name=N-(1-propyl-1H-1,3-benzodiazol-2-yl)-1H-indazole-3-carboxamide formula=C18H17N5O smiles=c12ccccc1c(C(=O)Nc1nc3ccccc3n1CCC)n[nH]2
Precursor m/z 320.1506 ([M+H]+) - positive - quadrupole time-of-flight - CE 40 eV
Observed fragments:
High (> 30 %)	145.040; 176.119
Mid (5–30 %)	119.061; 134.072; 160.051; 169.076; 184.087; 202.098
Low (≤ 5 %)	90.034; 117.045; 320.152
